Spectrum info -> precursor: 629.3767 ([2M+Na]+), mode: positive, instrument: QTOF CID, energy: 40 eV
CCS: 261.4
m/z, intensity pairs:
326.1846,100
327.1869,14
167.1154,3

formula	C17H25N3O2
smiles	C1(NC(=O)NC(C)C(=O)NC(C)CC)CC1c1ccccc1
